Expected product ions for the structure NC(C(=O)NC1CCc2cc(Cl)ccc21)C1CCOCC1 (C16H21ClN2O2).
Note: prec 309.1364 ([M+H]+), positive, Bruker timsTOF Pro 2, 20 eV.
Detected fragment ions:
114.092 | 16 "C6H12NO+"; 151.032 | 100 "C9H8Cl+"; 159.113 | 20 "C7H15N2O2+"; 309.137 | 3 "C16H22ClN2O2+"
CCS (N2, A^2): 179.8
